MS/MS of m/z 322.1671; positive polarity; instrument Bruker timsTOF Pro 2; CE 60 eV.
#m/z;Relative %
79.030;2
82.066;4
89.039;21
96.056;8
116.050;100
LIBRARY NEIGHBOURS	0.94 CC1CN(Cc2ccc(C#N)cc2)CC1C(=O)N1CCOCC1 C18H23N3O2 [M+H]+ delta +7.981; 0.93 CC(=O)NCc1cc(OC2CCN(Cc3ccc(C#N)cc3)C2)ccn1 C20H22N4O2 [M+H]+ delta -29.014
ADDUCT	[M+H]+
NEUTRAL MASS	321.1590
FORMULA	C18H19N5O
SMILES	N#Cc1cccc(CN2CCC(C(=O)Nc3ncccn3)CC2)c1
